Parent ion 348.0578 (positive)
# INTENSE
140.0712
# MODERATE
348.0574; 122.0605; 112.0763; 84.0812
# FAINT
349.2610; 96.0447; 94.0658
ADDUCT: [M+H]+
FORMULA: C16H14ClN3O2S
FRAGMENTS: 112.0763 C6H10NO+, 94.0658 C6H8N+, 84.0812 C5H10N+
DIAGNOSTIC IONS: 84.0812 = tetrahydropyridinium (piperidine type)
SMILES: c1(-c2noc(C3CCN(C)C(=O)C3)n2)sc2ccccc2c1Cl
INSTRUMENT: Bruker timsTOF Pro 2
COLLISION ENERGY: 20/40/60 eV combined
